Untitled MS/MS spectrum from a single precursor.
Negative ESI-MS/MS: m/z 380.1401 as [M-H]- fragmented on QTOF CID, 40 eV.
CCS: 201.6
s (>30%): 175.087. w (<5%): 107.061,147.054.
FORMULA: C24H19N3O2
GROUPS: amide; lactam; nitrile; benzene ring
SMILES: N#Cc1ccccc1-c1ccccc1C(=O)Nc1ccc(N2CCCC2=O)cc1
